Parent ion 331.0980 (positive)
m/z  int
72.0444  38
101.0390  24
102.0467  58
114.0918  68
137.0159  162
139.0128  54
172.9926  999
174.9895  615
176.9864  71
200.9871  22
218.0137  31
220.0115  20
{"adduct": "[M+H]+", "formula": "C15H20Cl2N2O2", "precursor_ion": "C15H21Cl2N2O2+", "fragments": "172.9926 C8H7Cl2+; 137.0159 C8H6Cl+; 114.0918 C6H12NO+", "name": "2-(2,6-dichlorophenyl)-N-{2-[(propan-2-yl)carbamoyl]ethyl}propanamide", "smiles": "CC(C)NC(=O)CCNC(=O)C(C)c1c(Cl)cccc1Cl", "instrument": "Bruker timsTOF Pro 2", "collision_energy": "40 eV", "ccs": "177.8"}
